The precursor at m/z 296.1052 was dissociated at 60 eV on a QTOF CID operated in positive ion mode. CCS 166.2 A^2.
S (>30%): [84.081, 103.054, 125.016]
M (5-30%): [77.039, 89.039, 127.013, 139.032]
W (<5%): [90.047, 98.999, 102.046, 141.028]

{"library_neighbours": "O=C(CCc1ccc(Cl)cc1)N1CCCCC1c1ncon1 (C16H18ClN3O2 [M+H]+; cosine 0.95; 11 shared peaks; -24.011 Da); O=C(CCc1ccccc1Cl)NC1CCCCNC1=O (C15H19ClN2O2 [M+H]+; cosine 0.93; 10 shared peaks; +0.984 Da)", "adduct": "[M+H]+", "formula": "C15H18ClNO3", "precursor_ion": "C15H19ClNO3+", "diagnostic_ions": "125.016 = chlorobenzyl, 84.081 = tetrahydropyridinium (piperidine type), 77.039 = phenyl", "smiles": "C(Cc1ccc(Cl)cc1)C(=O)N1CCCCC1C(=O)O"}
